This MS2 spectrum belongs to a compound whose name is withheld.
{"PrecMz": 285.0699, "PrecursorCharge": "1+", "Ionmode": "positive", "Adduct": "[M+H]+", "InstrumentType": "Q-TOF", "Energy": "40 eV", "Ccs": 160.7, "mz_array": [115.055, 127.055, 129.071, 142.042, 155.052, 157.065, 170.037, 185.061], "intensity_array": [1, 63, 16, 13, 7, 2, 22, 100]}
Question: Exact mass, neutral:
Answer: 284.0619
Question: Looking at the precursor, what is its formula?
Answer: C15H13N2O2S+
Question: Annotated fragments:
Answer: 185.061 C12H9O2+; 170.037 C11H6O2+; 142.042 C10H6O+; 129.071 C10H9+; 127.055 C10H7+
Question: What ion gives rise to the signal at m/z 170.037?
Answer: C11H6O2+
Question: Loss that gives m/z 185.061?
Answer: C3H4N2S
Question: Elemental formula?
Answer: C15H12N2O2S
Question: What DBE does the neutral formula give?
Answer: 11
Question: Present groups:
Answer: amide, methoxy, benzene ring, thiazole
Question: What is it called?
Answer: 3-methoxy-N-(1,3-thiazol-2-yl)naphthalene-2-carboxamide
Question: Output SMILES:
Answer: COc1cc2ccccc2cc1C(=O)Nc1nccs1
